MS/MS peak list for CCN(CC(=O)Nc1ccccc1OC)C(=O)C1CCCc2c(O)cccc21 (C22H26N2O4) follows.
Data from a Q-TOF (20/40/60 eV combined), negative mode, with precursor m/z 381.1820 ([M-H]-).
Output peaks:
107.0375;58(C6H5NO-) 134.0244;100(C7H4NO2-) 158.0873;3
173.0557;24
Collision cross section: 206.1
